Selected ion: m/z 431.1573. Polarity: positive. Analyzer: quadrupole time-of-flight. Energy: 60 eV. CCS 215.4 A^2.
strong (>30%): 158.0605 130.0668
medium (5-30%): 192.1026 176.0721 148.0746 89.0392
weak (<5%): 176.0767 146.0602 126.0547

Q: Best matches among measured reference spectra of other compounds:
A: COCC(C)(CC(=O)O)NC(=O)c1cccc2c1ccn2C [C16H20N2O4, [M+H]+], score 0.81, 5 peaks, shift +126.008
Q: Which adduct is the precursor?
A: [M+Na]+
Q: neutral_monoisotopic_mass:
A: 408.1685
Q: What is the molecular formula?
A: C23H24N2O5
Q: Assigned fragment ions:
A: 176.0721 C10H10NO2+, 158.0605 C10H8NO+, 130.0668 C9H8N+
Q: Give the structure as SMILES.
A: COc1cc2c(cc1OC)C(CC(=O)O)N(C(=O)c1cc3ccccc3n1C)CC2
